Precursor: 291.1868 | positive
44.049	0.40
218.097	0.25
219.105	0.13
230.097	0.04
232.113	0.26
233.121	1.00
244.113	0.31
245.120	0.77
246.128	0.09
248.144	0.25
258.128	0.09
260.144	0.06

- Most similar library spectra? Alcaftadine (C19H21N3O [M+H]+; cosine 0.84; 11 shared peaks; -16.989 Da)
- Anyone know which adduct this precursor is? [M+H]+
- Enter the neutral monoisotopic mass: 290.1783
- Formulas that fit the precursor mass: C7H21F3N8O (+1.7 ppm), C14H24F2N2O2 (-3.7 ppm), C20H22N2 (+4.2 ppm), C12H23F5N2 (+4.8 ppm); 6 CHNOPSFCl formulas within 5 ppm
- Formula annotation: C20H22N2
- Chemical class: Organoheterocyclic compounds > Benzocycloheptapyridines
- Enter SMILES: CN1CCC(=C2c3ccccc3CCc3cccnc32)CC1
- Substance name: Azatadine
- MS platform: Orbitrap ID-X
- Energy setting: NCE 60%
